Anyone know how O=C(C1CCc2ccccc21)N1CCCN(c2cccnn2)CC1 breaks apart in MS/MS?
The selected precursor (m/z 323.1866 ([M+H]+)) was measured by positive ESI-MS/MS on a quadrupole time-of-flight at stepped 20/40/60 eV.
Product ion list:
data = [(323.1872, 100, "C19H23N4O+"), (117.0703, 93, "C9H9+"), (179.1297, 73, "C9H15N4+"), (136.0874, 30, "C7H10N3+"), (115.0547, 21, "C9H7+"), (122.0718, 16, "C6H8N3+"), (108.0559, 14, "C5H6N3+"), (91.0546, 10, "C7H7+"), (162.1032, 6, "C9H12N3+")]
Collision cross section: 167.2
